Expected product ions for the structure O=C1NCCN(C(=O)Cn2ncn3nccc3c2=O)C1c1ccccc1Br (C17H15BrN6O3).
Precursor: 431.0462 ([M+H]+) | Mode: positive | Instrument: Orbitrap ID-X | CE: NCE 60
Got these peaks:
183.976 8
149.046 100
134.036 4
122.035 2
113.034 17
99.055 6
95.024 31
